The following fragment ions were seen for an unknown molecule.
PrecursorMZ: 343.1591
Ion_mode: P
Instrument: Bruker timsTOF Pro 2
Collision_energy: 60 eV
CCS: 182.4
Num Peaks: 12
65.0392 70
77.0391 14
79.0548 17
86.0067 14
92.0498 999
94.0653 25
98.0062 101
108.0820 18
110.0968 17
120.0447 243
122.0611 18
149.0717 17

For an [M+H]+ ion, the uncharged species has mass 343.1591 - 1.0073 = 342.1518 Da.
Mass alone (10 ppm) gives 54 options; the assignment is C18H22N4OS, error +1.1 ppm, RDBE 10.
Which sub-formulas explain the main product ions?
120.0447 C7H6NO+, loss of C11H17N3S
98.0062 C4H4NS+, loss of C14H19N3O
92.0498 C6H6N+, loss of C12H17N3OS
65.0392 C5H5+, loss of C13H18N4OS
Fragmentation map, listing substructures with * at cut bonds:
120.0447 *C(=O)c1cncc(C)c1
98.0062 *Cc1nccs1
92.0498 *c1cncc(C)c1
Everything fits N-{6-azaspiro[2.5]octan-1-yl}-5-methyl-N-[(1,3-thiazol-2-yl)methyl]pyridine-3-carboxamide, C18H22N4OS, SMILES Cc1cncc(C(=O)N(Cc2nccs2)C2CC23CCNCC3)c1.
